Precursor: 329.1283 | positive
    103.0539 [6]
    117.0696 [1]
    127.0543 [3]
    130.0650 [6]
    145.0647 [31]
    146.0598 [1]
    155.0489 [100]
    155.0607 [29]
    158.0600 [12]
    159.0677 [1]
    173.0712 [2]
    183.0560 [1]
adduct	[M+H]+
formula	C21H16N2O2
fragments	158.0600 C10H8NO+, 155.0607 C10H7N2+, 155.0489 C11H7O+, 130.0650 C9H8N+
rdbe	15
smiles	O=C(NCc1cncc(-c2ccco2)c1)c1cccc2ccccc12
instrument	Orbitrap ID-X
collision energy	NCE 60%
